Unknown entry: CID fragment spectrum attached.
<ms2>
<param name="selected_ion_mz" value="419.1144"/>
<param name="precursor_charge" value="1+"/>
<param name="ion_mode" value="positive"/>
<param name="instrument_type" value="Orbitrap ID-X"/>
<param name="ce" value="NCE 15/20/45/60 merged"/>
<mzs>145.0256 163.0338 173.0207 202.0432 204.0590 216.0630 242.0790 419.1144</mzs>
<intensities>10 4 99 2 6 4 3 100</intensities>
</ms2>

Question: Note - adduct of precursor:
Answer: [M+H]+
Question: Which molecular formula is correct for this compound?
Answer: C20H17F3N4OS
Question: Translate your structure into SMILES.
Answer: O=C(c1ccc(C(F)(F)F)cc1)N1CCN(c2ccc(-c3cccs3)nn2)CC1
